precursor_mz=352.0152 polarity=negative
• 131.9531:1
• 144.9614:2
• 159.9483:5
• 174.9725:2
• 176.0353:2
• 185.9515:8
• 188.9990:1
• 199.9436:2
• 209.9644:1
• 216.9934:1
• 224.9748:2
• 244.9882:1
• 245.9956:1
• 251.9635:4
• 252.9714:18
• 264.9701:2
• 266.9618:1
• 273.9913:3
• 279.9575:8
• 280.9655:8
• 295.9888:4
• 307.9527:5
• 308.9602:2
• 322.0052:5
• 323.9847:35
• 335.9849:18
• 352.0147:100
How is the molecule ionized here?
[M-H]-
Determine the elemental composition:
C16H13Cl2NO4
Annotate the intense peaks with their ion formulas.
335.9849 C15H8Cl2NO4-, 323.9847 C14H8Cl2NO4-, 185.9515 C7H2Cl2NO-
What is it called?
3,5-dichloro-N-(2,3-dihydro-1,4-benzodioxin-6-yl)-4-methoxybenzamide
Write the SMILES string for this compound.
COc1c(Cl)cc(C(=O)Nc2ccc3c(c2)OCCO3)cc1Cl
MS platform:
Bruker timsTOF Pro 2
Which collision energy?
stepped 20/40/60 eV
Collision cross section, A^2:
183.2
